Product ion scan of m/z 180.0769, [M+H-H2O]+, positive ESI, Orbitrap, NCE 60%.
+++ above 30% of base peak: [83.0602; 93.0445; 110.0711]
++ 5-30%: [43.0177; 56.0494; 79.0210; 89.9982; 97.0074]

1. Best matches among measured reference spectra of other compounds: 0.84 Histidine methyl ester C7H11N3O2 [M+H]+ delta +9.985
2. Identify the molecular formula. C8H11N3O3
3. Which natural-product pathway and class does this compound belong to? Amino acids and Peptides / Small peptides
4. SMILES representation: CC(=O)NC(Cc1cnc[nH]1)C(=O)O
5. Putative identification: N-Acetyl-L-histidine
6. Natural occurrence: Caenorhabditis elegans
